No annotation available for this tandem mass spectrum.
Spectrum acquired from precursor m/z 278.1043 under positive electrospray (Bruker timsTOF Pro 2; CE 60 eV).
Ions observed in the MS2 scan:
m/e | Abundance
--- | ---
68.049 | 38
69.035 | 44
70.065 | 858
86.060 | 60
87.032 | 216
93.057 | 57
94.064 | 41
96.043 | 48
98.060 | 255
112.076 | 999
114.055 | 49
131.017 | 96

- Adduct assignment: [M+H]+
- What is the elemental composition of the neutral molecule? C11H19NO5S
- functional_groups: carboxylic acid, amide, pyrrolidine
- Structure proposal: CC(C)(C)S(=O)(=O)CC(=O)N1CCC(C(=O)O)C1
